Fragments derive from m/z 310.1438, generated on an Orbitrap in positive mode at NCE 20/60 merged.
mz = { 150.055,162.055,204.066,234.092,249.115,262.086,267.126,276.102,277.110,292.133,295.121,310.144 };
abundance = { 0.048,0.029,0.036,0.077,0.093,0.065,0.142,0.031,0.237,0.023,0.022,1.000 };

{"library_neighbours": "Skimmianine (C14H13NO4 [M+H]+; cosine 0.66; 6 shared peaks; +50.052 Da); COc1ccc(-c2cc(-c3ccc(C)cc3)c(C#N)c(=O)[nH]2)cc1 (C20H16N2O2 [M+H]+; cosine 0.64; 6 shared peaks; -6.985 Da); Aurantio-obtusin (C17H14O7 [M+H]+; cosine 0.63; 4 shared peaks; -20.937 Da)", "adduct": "[M+H]+", "formula": "C19H19NO3", "smiles": "COc1ccc2c(=O)c(-c3c(C)cc(C)cc3C)c(O)[nH]c2c1"}
